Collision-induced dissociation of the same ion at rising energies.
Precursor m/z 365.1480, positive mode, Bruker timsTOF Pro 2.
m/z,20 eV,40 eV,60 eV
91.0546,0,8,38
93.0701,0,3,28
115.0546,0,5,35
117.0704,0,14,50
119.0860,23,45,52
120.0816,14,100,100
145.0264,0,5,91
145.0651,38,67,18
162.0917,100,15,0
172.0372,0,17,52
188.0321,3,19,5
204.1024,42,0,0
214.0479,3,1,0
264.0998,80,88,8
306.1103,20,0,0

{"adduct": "[M+H]+", "fragments": "306.1103 C17H15F3NO+; 264.0998 C15H13F3N+; 204.1024 C12H14NO2+; 188.0321 C8H5F3NO+; 172.0372 C8H5F3N+; 162.0917 C10H12NO+; 145.0651 C10H9O+; 145.0264 C7H4F3+", "formula": "C19H19F3N2O2", "smiles": "CC(=O)NC(CC(=O)Nc1ccc(C(F)(F)F)cc1)c1ccc(C)cc1", "name": "3-acetamido-3-(4-methylphenyl)-N-[4-(trifluoromethyl)phenyl]propanamide"}
